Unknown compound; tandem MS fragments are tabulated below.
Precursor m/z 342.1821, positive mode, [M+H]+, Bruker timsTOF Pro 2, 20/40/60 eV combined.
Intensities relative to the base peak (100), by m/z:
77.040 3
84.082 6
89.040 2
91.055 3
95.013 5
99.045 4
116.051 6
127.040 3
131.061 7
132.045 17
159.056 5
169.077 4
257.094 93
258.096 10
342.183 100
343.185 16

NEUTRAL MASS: 341.1739
PRECURSOR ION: C19H24N3O3+
FRAGMENTS: 257.094 C14H13N2O3+; 159.056 C9H7N2O+; 131.061 C8H7N2+; 116.051 C8H6N+; 84.082 C5H10N+
NEUTRAL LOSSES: C5H11N (piperidine) to 257.094
DIAGNOSTIC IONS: 91.055 = benzyl/tropylium, 84.082 = tetrahydropyridinium (piperidine type), 77.040 = phenyl
FORMULA: C19H23N3O3
RDBE: 10
GROUPS: ester; methoxy; tertiary amine; benzene ring; piperidine
SMILES: COC(=O)C1CC1c1nc(-c2cccc(CN3CCCCC3)c2)no1
